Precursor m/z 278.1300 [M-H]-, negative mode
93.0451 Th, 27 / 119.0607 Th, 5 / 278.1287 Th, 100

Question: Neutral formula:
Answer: C17H17N3O
Question: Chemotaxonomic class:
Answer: Organoheterocyclic compounds > Indoles and derivatives > N-alkylindoles
Question: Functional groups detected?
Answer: ketone, benzene ring, indole, imidazole
Question: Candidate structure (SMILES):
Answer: C1CC(C(=O)c2cn(C)c3ccccc23)Cc2[nH]cnc21
Question: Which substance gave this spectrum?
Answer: Ramosetron
Question: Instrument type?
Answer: Orbitrap ID-X
Question: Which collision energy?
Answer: 20% (normalized)
